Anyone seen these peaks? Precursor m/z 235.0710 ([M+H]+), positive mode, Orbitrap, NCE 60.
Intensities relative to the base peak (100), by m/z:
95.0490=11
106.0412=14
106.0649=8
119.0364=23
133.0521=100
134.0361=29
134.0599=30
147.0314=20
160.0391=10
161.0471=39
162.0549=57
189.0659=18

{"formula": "C11H10N2O4", "smiles": "COc1ccc2cnn(CC(=O)O)c(=O)c2c1"}
